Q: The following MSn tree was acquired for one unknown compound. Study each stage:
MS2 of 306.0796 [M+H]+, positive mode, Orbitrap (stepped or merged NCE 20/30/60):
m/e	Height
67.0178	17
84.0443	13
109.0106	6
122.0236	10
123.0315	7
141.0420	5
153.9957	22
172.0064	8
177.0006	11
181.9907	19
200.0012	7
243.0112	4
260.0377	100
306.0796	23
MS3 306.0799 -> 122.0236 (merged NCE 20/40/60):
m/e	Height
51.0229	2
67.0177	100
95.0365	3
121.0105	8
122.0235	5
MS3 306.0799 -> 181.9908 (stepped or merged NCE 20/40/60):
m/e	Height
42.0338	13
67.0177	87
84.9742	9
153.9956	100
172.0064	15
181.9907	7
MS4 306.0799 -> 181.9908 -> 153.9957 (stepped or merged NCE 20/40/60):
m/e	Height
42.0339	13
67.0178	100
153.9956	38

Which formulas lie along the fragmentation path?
C15H16NO4S+ -(C9H12O2S)-> C6H4NO2+
C15H16NO4S+ -(C8H12O)-> C7H4NO3S+ -(CO)-> C6H4NO2S+
Question: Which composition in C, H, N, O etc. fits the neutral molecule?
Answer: C15H15NO4S
Question: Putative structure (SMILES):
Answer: CCOC(=O)c1c(C)[nH]c(=O)c(Sc2ccccc2)c1O
